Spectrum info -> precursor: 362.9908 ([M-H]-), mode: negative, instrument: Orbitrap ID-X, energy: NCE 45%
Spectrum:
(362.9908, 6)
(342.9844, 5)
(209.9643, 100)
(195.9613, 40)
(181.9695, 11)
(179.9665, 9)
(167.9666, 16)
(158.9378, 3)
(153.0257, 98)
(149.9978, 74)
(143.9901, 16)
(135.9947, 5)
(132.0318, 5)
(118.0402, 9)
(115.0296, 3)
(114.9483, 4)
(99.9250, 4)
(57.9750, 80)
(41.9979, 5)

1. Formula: C15H7ClF2N4OS
2. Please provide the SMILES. Fc1ccc(F)c(Nc2nn3c(=O)c4ccc(Cl)cc4nc3s2)c1
